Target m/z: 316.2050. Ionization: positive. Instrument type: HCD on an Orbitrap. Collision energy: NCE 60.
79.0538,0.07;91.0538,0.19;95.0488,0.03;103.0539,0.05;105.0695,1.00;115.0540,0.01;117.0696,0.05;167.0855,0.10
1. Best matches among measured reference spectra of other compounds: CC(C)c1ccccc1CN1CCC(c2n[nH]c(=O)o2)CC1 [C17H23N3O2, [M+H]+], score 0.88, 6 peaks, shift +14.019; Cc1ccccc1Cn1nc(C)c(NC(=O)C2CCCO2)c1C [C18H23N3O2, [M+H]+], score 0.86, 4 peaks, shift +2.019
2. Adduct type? [M+H]+
3. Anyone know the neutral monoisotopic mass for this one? 315.1987
4. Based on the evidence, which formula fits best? C23H25N
5. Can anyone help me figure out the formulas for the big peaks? 167.0855 C13H11+, 105.0695 C8H9+, 91.0538 C7H7+
6. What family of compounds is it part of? Benzenoids > Benzene and substituted derivatives > Diphenylmethanes
7. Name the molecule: fendiline
8. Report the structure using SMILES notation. CC(NCCC(c1ccccc1)c1ccccc1)c1ccccc1
